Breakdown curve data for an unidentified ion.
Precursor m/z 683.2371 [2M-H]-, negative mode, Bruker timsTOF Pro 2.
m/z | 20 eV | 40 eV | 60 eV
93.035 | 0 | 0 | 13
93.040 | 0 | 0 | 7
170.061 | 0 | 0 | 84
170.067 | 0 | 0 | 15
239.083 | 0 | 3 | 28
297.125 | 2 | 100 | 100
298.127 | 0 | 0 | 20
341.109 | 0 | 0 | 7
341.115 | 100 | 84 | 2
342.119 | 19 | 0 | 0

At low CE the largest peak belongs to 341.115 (C18H17N2O5-); by high CE, 297.125 (C17H17N2O3-) is largest.
1. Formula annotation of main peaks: 341.115 C18H17N2O5-; 297.125 C17H17N2O3-; 239.083 C14H11N2O2-; 170.061 C11H8NO-; 93.035 C6H5O-
2. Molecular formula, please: C18H18N2O5
3. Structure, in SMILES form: O=C(O)CC1COCCN1C(=O)c1ccc(Oc2ccccc2)nc1
